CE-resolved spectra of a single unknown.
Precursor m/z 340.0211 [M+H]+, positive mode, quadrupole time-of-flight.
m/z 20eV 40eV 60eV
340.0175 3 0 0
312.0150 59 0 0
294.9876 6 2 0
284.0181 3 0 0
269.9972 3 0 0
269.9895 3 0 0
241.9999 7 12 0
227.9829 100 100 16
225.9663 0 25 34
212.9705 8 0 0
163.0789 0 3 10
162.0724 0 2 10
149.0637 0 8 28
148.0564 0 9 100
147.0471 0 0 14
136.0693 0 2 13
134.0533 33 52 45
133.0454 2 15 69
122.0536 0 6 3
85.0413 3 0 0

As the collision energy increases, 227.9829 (C9H8BrFN+) gives way to 148.0564 (C9H7FN+) as the dominant ion.
Question: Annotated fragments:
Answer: 241.9999 C10H10BrFN+; 227.9829 C9H8BrFN+; 225.9663 C9H6BrFN+; 163.0789 C10H10FN+; 149.0637 C9H8FN+; 148.0564 C9H7FN+; 147.0471 C9H6FN+; 136.0693 C9H9F+
Question: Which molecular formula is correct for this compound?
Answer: C12H11BrFN5O
Question: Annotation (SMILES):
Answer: O=C(Cn1cnnn1)N1CCc2cc(Br)cc(F)c2C1
